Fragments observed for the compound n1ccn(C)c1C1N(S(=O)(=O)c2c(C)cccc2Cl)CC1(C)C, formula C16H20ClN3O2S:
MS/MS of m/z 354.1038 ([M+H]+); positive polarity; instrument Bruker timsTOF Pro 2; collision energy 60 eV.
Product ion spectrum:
S [30-100%]: 137.1078 [C8H13N2+] | M [5-30%]: 125.0156 [C7H6Cl+] / 122.0842 [C7H10N2+] / 121.0764 [C7H9N2+] / 107.0608 [C6H7N2+] / 95.0610 [C5H7N2+] / 89.0392 [C7H5+] / 83.0611 [C4H7N2+] | W [0-5%]: 98.9999 / 96.0685 [C5H8N2+] / 94.0656
Collision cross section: 173.6
